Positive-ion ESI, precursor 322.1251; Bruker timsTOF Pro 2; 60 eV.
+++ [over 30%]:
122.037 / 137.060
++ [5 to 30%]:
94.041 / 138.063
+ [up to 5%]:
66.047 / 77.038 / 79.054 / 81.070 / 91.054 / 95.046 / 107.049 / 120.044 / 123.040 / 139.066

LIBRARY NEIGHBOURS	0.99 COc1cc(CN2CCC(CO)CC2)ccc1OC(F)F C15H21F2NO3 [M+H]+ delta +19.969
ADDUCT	[M+H]+
FORMULA	C17H17F2NO3
FRAGMENTS	122.037 C7H6O2+; 94.041 C6H6O+; 77.038 C6H5+
SMILES	COc1cc(CN2CCOc3ccccc32)ccc1OC(F)F
